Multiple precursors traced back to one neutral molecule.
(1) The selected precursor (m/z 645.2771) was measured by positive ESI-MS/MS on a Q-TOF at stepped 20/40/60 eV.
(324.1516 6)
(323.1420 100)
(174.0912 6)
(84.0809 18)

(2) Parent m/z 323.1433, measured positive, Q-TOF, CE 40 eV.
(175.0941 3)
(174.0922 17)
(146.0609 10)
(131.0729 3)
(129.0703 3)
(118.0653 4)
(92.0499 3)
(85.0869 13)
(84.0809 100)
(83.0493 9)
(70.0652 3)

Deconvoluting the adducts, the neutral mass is 322.1349 from 645.2771 as [2M+H]+; 322.1360 from 323.1433 as [M+H]+.
Question: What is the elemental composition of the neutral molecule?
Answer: C16H22N2O3S
Question: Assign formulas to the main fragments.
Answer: from the [2M+H]+ precursor, 323.1420 C16H23N2O3S+; 174.0912 C11H12NO+; 84.0809 C5H10N+
Question: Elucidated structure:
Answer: C1CCC1C(=O)Nc1cccc(S(=O)(=O)N2CCCCC2)c1
